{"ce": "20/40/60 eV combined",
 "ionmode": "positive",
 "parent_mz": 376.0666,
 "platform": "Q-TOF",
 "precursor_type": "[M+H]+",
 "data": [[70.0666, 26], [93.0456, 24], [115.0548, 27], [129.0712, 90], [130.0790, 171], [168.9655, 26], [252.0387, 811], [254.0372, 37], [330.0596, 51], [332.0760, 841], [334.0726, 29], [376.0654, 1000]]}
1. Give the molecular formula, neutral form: C17H18BrN3O2
2. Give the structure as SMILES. O=C(O)c1cnc(CN2CCC(c3ccccc3Br)CC2)cn1
3. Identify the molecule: 5-{[4-(2-bromophenyl)piperidin-1-yl]methyl}pyrazine-2-carboxylic acid
